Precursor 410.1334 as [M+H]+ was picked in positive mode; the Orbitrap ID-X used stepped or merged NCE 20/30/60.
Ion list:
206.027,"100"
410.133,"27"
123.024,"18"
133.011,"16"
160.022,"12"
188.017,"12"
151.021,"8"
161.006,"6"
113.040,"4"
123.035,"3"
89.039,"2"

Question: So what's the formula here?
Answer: C22H20FN3O2S
Question: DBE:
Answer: 14
Question: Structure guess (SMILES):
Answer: O=C(c1cccc(F)c1)N1CCCN(C(=O)c2ncsc2-c2ccccc2)CC1
